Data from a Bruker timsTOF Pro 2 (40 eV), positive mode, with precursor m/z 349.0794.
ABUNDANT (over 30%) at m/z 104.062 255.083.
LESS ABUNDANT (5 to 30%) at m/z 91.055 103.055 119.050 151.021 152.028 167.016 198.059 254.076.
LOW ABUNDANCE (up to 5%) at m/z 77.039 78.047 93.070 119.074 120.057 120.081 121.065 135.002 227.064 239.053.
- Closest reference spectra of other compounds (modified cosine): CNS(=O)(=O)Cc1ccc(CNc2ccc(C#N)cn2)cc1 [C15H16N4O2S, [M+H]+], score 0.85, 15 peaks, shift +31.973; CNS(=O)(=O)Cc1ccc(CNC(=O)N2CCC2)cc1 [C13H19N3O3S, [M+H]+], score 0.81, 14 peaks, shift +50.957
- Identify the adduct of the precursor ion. [M+H]+
- Which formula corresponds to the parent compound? C15H16N4O2S2
- Please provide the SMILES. CNS(=O)(=O)Cc1ccc(CNc2ncnc3ccsc23)cc1
- Identity: N-methyl-1-{4-[({thieno[3,2-d]pyrimidin-4-yl}amino)methyl]phenyl}methanesulfonamide
